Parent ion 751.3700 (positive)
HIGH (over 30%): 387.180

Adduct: [2M+Na]+
Neutral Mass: 364.1899
Formula: C21H24N4O2
Precursor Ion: C42H48N8NaO4+
Fragments: 387.180 C21H24N4NaO2+
Rdbe: 12
Instrument: Bruker timsTOF Pro 2
Collision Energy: 20 eV
Ccs: 259.8
